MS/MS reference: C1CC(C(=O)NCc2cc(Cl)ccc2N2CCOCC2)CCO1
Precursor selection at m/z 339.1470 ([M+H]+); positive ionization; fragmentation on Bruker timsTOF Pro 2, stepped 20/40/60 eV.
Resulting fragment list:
mass|Abundance|Ion
117.058|0.16|C8H7N+
152.027|0.19|C8H7ClN+
180.058|0.16|C10H11ClN+
182.074|0.22|C10H13ClN+
198.069|0.25|C10H13ClNO+
210.069|0.85|C11H13ClNO+
339.148|1.00|C17H24ClN2O3+
CCS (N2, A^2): 180.5
